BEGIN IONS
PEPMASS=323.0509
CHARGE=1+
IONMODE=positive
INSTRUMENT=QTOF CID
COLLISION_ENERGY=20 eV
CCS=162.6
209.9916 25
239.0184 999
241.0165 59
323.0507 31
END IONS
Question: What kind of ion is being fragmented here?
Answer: [M+H]+
Question: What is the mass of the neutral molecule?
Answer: 322.0429
Question: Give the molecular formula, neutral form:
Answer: C13H15BrN4O
Question: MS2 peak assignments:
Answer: 239.0184 C10H12BrN2+
Question: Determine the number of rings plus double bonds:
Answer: 8
Question: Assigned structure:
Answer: Cc1noc(CN2CCCC2c2cncc(Br)c2)n1
